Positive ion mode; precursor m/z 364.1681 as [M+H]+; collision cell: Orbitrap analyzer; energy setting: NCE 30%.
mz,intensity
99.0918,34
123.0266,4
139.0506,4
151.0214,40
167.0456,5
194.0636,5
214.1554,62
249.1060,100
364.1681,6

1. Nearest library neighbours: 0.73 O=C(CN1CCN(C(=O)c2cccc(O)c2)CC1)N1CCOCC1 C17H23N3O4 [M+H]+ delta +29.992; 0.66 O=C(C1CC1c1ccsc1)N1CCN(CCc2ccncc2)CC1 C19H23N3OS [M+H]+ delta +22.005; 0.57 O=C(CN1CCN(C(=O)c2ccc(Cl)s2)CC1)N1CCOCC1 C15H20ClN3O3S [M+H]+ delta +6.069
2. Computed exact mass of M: 363.1617
3. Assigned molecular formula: C18H25N3O3S
4. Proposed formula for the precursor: C18H26N3O3S+
5. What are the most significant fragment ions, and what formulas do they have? 249.1060 C13H17N2OS+, 214.1554 C10H20N3O2+, 194.0636 C10H12NOS+, 151.0214 C8H7OS+, 99.0918 C5H11N2+
6. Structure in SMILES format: C1CN(CC(=O)N2CCOCC2)CCN1C(=O)C1CC1c1ccsc1
7. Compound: rac-1-(morpholin-4-yl)-2-{4-[(1R,2R)-2-(thiophen-3-yl)cyclopropanecarbonyl]piperazin-1-yl}ethan-1-one
